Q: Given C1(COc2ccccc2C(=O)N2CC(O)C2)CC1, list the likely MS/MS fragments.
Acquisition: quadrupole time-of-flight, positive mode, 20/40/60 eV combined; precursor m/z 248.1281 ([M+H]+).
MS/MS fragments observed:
strong (>30%): 121.029 [C7H5O2+] 194.082 [C10H12NO3+]
medium (5-30%): 93.034 [C6H5O+] 175.076 [C11H11O2+] 248.129 [C14H18NO3+]
weak (<5%): 74.061 [C3H8NO+] 133.029 [C8H5O2+] 147.081 [C10H11O+] 206.081 [C11H12NO3+]
